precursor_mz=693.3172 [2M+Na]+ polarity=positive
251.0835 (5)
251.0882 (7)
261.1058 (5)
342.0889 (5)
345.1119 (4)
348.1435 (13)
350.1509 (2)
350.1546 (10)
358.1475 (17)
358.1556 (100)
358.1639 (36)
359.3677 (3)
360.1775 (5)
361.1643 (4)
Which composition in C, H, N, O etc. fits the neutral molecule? C17H22FN3O3. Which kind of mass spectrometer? Bruker timsTOF Pro 2. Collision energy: stepped 20/40/60 eV.
